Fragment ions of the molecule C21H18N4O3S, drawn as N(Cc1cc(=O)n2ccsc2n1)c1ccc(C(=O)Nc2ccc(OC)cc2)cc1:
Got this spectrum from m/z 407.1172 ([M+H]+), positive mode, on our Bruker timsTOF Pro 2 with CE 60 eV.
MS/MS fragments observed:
Tall (>30%) at m/z 228.059; 137.017; 120.045; 165.012; 256.054; 284.048.
Medium (5-30%) at m/z 166.019; 227.051; 201.048; 156.045; 238.044; 213.036; 143.061; 105.034; 128.050; 146.024; 130.030; 92.050; 155.061; 195.079.
CCS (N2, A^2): 209.3
